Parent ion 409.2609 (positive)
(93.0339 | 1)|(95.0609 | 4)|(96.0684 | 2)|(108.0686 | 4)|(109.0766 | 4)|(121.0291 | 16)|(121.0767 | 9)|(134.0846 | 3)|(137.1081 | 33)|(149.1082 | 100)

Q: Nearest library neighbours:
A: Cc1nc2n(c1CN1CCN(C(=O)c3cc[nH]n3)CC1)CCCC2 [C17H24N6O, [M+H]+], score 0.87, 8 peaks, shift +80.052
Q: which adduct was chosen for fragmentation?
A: [M+H]+
Q: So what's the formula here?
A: C24H32N4O2
Q: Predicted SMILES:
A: Cc1nc2n(c1CN1CCN(C(=O)c3ccc(OCC4CC4)cc3)CC1)CCCC2
Q: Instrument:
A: Bruker timsTOF Pro 2
Q: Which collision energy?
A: 60 eV
Q: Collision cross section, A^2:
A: 219.3
